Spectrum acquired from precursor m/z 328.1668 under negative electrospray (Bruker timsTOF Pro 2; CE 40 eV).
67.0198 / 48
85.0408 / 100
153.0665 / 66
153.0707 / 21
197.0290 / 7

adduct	[M-H]-
neutral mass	329.1739
formula	C18H23N3O3
smiles	C(=O)(NCCNC(=O)c1ccco1)NC(C)CCc1ccccc1
